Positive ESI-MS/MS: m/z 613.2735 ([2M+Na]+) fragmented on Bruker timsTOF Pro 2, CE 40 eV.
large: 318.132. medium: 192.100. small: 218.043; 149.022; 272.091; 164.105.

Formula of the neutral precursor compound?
C15H21NO5
Give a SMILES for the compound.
CCOC1CC(NC(=O)c2coc(C)c2)(C(=O)O)C1(C)C
